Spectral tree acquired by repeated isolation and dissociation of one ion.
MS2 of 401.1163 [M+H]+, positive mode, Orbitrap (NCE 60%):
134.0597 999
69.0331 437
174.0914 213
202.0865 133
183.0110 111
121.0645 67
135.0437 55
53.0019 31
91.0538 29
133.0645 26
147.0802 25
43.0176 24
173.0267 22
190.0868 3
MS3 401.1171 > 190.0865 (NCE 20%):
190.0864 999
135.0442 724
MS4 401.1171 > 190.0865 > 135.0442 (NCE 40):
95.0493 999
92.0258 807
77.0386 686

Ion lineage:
C20H21N2O5S+ -(C9H9NO3S)-> C11H12NO2+ -(C3H5N)-> C8H7O2+
- Which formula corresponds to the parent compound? C20H20N2O5S
- Which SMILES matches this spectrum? COc1ccc(-c2nc(CCNC(=O)c3cccc(S(C)(=O)=O)c3)co2)cc1
